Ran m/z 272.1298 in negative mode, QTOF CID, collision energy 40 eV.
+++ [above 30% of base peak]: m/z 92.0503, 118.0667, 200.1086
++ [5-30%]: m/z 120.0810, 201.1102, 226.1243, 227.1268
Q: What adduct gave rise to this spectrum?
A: [M-H]-
Q: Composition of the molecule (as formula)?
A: C16H19NO3
Q: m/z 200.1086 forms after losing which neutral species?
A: C3H4O2
Q: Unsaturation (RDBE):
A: 8
Q: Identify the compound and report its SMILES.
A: O=C(O)CCc1ccc(NC(=O)CC2C=CCC2)cc1
Q: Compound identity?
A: 3-{4-[2-(cyclopent-2-en-1-yl)acetamido]phenyl}propanoic acid
